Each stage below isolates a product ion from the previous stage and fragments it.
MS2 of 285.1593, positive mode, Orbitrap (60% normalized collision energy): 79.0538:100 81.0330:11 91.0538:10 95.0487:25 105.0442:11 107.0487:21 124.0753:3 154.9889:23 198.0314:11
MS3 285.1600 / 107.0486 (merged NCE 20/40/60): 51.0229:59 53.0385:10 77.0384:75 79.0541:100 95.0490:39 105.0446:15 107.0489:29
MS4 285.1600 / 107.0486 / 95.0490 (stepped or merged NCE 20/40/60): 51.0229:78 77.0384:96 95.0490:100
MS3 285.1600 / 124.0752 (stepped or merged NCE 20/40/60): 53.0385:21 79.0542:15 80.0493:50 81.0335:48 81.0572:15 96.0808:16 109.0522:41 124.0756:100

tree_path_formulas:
C17H21N2O2+, minus C10H14N2O gives C7H7O+, minus C gives C6H7O+
C17H21N2O2+, minus C10H11NO gives C7H10NO+
1. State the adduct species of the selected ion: [M+H-H2O]+
2. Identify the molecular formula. C17H22N2O3
3. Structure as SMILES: c1cc(C(O)CCNC(=O)NCCCc2ccccc2)co1
